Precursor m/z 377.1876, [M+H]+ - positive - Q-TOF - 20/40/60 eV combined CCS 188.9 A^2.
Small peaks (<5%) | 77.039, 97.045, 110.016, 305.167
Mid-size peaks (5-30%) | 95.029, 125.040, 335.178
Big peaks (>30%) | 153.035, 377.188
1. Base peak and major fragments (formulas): 335.178 C18H24FN2O3+; 153.035 C8H6FO2+; 125.040 C7H6FO+; 95.029 C6H4F+
2. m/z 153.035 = C8H6FO2+
3. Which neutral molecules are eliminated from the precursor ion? C2H2O (ketene) to 335.178
4. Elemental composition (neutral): C20H25FN2O4
5. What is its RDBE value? 9
6. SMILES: COc1cc(C(=O)N2CCC3(CC2)CN(C(C)=O)C2COCC23)ccc1F
